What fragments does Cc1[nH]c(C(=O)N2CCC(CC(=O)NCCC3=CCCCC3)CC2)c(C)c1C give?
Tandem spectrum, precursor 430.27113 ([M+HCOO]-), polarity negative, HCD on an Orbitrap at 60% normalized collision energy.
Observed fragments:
Intense (>30%): 44.99766
Moderate (5-30%): 141.10255	143.04927	151.08667	249.19630 [C15H25N2O-]
